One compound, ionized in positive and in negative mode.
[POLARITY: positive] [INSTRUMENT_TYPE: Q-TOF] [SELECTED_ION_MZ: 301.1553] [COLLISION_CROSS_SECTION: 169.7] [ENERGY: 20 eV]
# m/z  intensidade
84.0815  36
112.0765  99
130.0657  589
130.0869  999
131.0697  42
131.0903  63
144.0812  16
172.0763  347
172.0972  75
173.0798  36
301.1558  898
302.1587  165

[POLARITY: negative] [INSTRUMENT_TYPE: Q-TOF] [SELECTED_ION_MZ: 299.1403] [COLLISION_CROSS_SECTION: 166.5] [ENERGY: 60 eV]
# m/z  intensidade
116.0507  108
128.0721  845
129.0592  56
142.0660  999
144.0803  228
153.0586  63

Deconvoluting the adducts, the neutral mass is 300.1480 from 301.1553 as [M+H]+; 300.1476 from 299.1403 as [M-H]-.
- Based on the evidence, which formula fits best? C17H20N2O3
- Main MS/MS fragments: from the [M+H]+ precursor, 172.0972 C8H14NO3+; 172.0763 C11H10NO+; 130.0869 C6H12NO2+; 130.0657 C9H8N+; 112.0765 C6H10NO+
- Best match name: 1-[3-(1H-indol-3-yl)propanoyl]-3-methylpyrrolidine-3-carboxylic acid
- Molecular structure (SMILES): CC1(C(=O)O)CCN(C(=O)CCc2c[nH]c3ccccc23)C1
